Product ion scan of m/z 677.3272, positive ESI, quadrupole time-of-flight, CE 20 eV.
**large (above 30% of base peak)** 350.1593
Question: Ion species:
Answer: [2M+Na]+
Question: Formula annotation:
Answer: C17H21N5O2
